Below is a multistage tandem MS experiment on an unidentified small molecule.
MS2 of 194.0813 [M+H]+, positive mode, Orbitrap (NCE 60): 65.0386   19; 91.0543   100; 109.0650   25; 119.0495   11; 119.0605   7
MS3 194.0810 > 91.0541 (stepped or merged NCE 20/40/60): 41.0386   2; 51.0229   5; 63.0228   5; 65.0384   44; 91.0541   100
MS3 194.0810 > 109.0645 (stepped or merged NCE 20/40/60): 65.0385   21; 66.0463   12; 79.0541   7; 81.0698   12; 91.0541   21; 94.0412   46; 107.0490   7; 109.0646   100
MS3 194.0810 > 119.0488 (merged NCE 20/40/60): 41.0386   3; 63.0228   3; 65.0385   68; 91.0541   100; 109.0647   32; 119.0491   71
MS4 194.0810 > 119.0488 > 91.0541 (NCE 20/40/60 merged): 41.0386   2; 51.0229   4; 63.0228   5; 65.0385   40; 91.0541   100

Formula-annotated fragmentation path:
C10H12NO3+ -(C3H5NO3)-> C7H7+
C10H12NO3+ -(C2H5NO2)-> C8H7O+ -(CO)-> C7H7+
{"formula": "C10H11NO3", "smiles": "Cc1cccc(C(=O)NCC(=O)O)c1", "name": "3-Methylhippuric acid"}
